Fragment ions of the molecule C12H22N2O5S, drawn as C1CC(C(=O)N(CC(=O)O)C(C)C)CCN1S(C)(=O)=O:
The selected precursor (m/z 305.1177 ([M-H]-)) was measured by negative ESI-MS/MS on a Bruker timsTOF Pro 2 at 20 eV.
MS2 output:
# intense (above 30% of base peak)
116.072 [C5H10NO2-] 261.129 [C11H21N2O3S-] 305.118 [C12H21N2O5S-]
# moderate (5-30%)
78.986 [CH3O2S-] 93.997 [CH4NO2S-] 154.123 [C9H16NO-] 188.040 [C7H10NO3S-] 243.118 [C11H19N2O2S-]
# faint (below 5%)
120.012 [C3H6NO2S-] 219.081 [C8H15N2O3S-]
